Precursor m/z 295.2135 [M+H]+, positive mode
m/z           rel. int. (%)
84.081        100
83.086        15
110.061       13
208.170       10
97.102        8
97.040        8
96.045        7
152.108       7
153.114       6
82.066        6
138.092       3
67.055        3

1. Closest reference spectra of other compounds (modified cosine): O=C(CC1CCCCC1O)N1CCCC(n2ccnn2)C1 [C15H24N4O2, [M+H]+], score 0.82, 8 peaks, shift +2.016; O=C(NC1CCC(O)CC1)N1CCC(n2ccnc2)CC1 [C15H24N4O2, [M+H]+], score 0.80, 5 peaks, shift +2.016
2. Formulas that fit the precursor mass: C12H27FN4O3 (-1.7 ppm), C15H26N4O2 (+2.2 ppm), C13H31N2O3P (-3.4 ppm); 9 CHNOPSFCl formulas within 10 ppm
3. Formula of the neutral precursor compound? C15H26N4O2
4. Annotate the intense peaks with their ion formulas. 208.170 C13H22NO+; 153.114 C7H13N4+; 152.108 C9H14NO+; 110.061 C6H8NO+; 97.102 C7H13+; 96.045 C5H6NO+; 84.081 C5H10N+; 83.086 C6H11+
5. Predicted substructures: amide, alcohol, piperidine
6. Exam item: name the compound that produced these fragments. 3-hydroxy-5,5-dimethyl-1-[4-(1H-1,2,3-triazol-1-yl)piperidin-1-yl]hexan-1-one
7. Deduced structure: CC(C)(C)CC(O)CC(=O)N1CCC(n2ccnn2)CC1
8. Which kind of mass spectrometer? Bruker timsTOF Pro 2
9. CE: 40 eV
10. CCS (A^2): 169.7
